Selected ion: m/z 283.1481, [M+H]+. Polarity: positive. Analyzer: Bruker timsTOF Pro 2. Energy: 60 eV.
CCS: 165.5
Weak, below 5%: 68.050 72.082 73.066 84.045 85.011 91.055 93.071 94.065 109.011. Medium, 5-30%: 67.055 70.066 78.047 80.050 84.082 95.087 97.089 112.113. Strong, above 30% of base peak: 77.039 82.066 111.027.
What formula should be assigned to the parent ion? C14H23N2O2S+
What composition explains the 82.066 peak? C5H8N+
From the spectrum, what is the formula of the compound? C14H22N2O2S
Rings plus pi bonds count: 5
Structure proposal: C1N(C(=O)NCCc2ccsc2)CC(C)OC1(C)C
